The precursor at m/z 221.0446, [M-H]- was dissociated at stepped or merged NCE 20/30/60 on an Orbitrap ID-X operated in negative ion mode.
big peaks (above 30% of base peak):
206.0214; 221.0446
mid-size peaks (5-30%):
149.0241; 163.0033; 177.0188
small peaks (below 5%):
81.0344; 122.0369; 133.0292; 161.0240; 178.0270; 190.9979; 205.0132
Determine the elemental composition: C11H10O5
Proposed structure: c1(OC)c(O)cc2cc(C)oc(=O)c2c1O
Name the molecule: Reticulol
Which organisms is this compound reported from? Streptomyces mobaraensis
